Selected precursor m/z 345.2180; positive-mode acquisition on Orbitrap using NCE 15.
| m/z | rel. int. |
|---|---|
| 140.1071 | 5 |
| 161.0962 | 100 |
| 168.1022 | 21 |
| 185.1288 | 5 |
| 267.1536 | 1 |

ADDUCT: [M+H]+
FORMULA: C20H28N2O3
SMILES: C1CCCC(NC(C)=O)(C(=O)NC2CCOc3c(CC)cccc32)C1
NAME: 1-acetamido-N-(8-ethyl-3,4-dihydro-2H-1-benzopyran-4-yl)cyclohexane-1-carboxamide
